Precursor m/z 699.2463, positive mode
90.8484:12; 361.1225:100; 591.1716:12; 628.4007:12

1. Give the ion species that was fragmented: [2M+Na]+
2. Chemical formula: C16H22N2O4S
3. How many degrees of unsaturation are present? 7
4. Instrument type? Bruker timsTOF Pro 2
5. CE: 40 eV
6. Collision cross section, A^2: 284.4
